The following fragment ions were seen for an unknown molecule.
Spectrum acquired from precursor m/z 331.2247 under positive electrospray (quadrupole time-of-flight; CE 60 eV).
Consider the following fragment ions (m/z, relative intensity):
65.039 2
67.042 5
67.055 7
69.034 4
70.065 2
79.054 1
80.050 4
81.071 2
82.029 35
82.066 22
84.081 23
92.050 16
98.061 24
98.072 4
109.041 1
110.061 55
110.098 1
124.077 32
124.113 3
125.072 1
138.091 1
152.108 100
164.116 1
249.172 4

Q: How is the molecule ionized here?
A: [M+H]+
Q: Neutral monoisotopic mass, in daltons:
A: 330.2168
Q: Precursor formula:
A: C17H27N6O+
Q: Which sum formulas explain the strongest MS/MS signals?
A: 152.108 C9H14NO+; 124.077 C7H10NO+; 110.061 C6H8NO+; 98.061 C5H8NO+; 82.029 C4H4NO+
Q: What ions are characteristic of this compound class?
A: 84.081 = tetrahydropyridinium (piperidine type)
Q: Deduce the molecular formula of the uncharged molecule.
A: C17H26N6O
Q: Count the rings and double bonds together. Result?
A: 8
Q: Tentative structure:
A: Cc1nc(C)n(C2CCCN(C(=O)CCCn3ccnc3C)C2)n1
